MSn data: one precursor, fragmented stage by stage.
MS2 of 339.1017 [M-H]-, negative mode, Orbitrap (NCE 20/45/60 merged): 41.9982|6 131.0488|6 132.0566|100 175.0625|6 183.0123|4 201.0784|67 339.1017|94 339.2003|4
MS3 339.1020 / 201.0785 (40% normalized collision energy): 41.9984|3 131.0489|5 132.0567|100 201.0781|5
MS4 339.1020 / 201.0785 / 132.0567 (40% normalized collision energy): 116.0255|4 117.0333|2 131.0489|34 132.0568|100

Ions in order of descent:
C18H16ClN4O-, minus C8H7Cl gives C10H9N4O-, minus C3H3NO gives C7H6N3-
Formula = C18H17ClN4O
Smiles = Cc1nc2nccc(C(=O)NC3CC(c4ccc(Cl)cc4)C3)c2[nH]1
